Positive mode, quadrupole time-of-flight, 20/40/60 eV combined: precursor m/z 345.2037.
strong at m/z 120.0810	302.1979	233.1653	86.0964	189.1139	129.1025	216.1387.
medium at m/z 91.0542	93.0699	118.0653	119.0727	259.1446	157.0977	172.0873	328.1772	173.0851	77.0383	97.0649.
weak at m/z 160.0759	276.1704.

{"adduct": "[M+H]+", "formula": "C17H24N6O2", "name": "2-(carbamoylamino)-4-methyl-N-({4-[(1H-1,2,4-triazol-1-yl)methyl]phenyl}methyl)pentanamide", "smiles": "C(C)(C)CC(NC(N)=O)C(=O)NCc1ccc(Cn2cncn2)cc1"}
